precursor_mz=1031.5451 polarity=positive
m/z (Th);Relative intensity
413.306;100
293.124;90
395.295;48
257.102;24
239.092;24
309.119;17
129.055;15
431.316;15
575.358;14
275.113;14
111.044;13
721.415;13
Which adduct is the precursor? [M+H-H2O]+. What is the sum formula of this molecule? C51H84O22. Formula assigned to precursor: C51H83O21+. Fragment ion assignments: 575.358 C33H51O8+; 309.119 C12H21O9+; 293.124 C12H21O8+; 129.055 C6H9O3+; 111.044 C6H7O2+. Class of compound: Lipids and lipid-like molecules > Steroids and steroid derivatives. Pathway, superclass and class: Terpenoids; Steroids. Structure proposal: COC1(CCC(C)COC2OC(CO)C(O)C(O)C2O)OC2CC3C4CC=C5CC(OC6OC(CO)C(OC7OC(CO)C(O)C7O)C(OC7OC(C)C(O)C(O)C7O)C6O)CCC5(C)C4CCC3(C)C2C1C. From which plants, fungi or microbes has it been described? Paris polyphylla. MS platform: Orbitrap ID-X. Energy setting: NCE 15.
